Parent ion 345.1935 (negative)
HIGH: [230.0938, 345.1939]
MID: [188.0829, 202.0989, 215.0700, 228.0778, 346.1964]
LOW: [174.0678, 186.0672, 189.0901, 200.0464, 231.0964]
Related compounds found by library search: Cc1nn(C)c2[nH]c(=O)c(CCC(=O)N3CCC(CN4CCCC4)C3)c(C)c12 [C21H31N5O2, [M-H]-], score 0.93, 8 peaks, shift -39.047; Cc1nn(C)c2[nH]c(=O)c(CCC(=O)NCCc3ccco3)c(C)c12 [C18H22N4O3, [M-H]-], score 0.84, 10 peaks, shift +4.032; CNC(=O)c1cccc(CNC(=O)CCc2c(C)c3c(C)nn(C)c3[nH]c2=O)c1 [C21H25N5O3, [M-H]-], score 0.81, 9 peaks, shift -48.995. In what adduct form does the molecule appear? [M-H]-. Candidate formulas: C18H26N4O3 (+0.8 ppm), C18H34O2S2 (+2.2 ppm), C12H28F2N4O5 (-5.8 ppm), C16H25F3N4O (+7.9 ppm), C18H31FO3S (+8.6 ppm); 28 CHNOPSFCl formulas within 10 ppm. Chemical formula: C18H26N4O3. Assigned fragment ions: 230.0938 C12H12N3O2-; 228.0778 C12H10N3O2-; 202.0989 C11H12N3O-; 188.0829 C10H10N3O-; 174.0678 C9H8N3O-. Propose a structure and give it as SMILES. Cc1nn(C)c2[nH]c(=O)c(CCC(=O)N3CC(C)OC(C)C3)c(C)c12. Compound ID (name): 5-[3-(2,6-dimethylmorpholin-4-yl)-3-oxopropyl]-1,3,4-trimethyl-1H,6H,7H-pyrazolo[3,4-b]pyridin-6-one. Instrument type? Bruker timsTOF Pro 2. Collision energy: stepped 20/40/60 eV. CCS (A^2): 180.9.
